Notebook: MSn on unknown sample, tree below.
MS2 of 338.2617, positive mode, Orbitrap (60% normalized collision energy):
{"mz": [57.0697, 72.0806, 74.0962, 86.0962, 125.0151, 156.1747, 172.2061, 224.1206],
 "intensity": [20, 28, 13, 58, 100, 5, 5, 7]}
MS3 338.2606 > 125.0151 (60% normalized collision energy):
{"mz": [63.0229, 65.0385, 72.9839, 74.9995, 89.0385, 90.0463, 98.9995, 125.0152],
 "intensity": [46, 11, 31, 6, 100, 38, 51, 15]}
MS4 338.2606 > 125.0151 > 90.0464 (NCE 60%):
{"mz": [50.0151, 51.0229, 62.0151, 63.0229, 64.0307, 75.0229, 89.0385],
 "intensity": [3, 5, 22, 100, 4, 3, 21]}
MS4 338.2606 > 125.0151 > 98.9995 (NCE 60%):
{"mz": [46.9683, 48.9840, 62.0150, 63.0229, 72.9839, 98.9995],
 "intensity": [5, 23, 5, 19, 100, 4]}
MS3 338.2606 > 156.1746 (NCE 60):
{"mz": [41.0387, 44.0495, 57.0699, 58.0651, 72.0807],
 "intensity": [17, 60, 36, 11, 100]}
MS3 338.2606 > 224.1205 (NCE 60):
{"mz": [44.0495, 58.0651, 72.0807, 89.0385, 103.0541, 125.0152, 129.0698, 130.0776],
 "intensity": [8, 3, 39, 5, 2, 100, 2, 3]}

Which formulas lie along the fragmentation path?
C21H37ClN+ -(C14H31N)-> C7H6Cl+ -(Cl)-> C7H6+
C21H37ClN+ -(C14H31N)-> C7H6Cl+ -(C2H2)-> C5H4Cl+
C21H37ClN+ -(C11H15Cl)-> C10H22N+
C21H37ClN+ -(C8H18)-> C13H19ClN+
Precursor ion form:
[M]+
Empirical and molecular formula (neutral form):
C21H37ClN+
SMILES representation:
c1cc(Cl)ccc1CCCC[N+](CC)(CC)CCCCCCC
Identify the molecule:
Clofilium
